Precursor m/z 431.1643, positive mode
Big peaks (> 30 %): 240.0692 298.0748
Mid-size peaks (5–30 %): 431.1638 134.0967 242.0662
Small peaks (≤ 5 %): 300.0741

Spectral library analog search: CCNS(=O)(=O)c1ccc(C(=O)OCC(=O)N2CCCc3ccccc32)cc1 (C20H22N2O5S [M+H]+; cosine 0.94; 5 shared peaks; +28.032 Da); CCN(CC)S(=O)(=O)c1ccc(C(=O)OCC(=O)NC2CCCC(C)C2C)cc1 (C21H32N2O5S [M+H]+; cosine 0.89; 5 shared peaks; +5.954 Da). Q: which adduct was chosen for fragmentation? [M+H]+. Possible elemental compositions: C22H26N2O5S (+1.8 ppm), C17H33Cl2N2O4P (+3.5 ppm), C15H28F5O6P (+6.2 ppm), C17H24F2N6O3S (-6.6 ppm); 203 CHNOPSFCl formulas within 10 ppm. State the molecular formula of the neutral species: C22H26N2O5S. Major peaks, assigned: 298.0748 C13H16NO5S+, 240.0692 C11H14NO3S+, 134.0967 C9H12N+. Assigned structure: CCN(CC)S(=O)(=O)c1ccc(C(=O)OCC(=O)N2c3ccccc3CC2C)cc1. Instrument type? Bruker timsTOF Pro 2. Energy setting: 20 eV. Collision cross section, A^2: 212.7.
